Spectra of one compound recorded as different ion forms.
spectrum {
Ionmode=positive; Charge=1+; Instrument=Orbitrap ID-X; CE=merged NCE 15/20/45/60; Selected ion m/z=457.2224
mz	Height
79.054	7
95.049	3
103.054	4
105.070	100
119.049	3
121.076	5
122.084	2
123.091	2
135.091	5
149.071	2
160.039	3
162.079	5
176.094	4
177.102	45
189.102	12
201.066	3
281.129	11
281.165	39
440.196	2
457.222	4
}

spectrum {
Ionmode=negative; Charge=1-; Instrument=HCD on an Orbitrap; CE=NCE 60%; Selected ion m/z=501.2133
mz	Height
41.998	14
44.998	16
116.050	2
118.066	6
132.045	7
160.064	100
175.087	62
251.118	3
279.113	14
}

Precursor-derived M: 456.2151 from 457.2224 as [M+H]+, 456.2151 from 501.2133 as [M+HCOO]-.
Formula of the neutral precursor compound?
C27H28N4O3
Peak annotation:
from the [M+H]+ precursor, 281.129 C17H17N2O2+, 189.102 C11H13N2O+, 177.102 C10H13N2O+, 105.070 C8H9+, 79.054 C6H7+
Tentative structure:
Cc1ccc(CNC(=O)c2cccc(CNC(=O)Nc3ccc4c(c3)CCC(=O)N4C)c2)cc1
